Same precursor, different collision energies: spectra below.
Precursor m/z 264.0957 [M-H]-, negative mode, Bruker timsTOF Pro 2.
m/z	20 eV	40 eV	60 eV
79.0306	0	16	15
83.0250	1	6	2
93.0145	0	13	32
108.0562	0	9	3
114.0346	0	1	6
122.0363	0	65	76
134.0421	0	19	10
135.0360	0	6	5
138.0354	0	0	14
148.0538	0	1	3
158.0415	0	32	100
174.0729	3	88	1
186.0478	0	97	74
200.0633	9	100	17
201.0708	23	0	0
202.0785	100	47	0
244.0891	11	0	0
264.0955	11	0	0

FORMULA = C13H13F2N3O
NAME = N-{1-[(2,5-difluorophenyl)methyl]-4-methyl-1H-pyrazol-5-yl}acetamide
SMILES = CC(=O)Nc1c(C)cnn1Cc1cc(F)ccc1F
